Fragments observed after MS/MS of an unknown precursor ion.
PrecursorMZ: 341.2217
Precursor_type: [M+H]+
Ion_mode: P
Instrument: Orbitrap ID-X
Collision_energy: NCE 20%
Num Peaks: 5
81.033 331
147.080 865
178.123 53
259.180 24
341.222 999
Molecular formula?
C21H28N2O2
Structure, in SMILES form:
Cc1cc(C)cc(C)c1C(=O)NCC1CCN(Cc2ccco2)CC1
